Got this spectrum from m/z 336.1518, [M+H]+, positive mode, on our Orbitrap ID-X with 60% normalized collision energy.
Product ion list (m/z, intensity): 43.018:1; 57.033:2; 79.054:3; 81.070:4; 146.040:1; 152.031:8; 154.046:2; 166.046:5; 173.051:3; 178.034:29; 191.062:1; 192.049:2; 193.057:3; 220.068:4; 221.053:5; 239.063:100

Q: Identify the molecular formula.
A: C17H19F2N3O2
Q: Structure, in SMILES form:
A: Cc1cc(C(=O)NCC2CCCOC2)nn1-c1ccc(F)cc1F
